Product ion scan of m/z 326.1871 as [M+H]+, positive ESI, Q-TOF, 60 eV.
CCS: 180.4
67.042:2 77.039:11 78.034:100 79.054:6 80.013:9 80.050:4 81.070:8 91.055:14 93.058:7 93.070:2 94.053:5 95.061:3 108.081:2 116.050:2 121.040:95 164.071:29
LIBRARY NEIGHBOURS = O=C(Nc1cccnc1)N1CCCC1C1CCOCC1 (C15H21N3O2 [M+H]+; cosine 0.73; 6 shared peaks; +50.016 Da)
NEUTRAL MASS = 325.1790
CANDIDATE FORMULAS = C10H25FN7O2P (+2.1 ppm), C19H23N3O2 (+2.4 ppm), C17H28NO3P (-2.6 ppm), C16H24F5N (-9.4 ppm); 28 CHNOPSFCl formulas within 10 ppm
FORMULA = C19H23N3O2
NAME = N-cyclopentyl-N-(pyridin-2-yl)-4H,5H,6H,7H,8H-cyclohepta[d][1,2]oxazole-3-carboxamide
SMILES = O=C(c1noc2c1CCCCC2)N(c1ccccn1)C1CCCC1
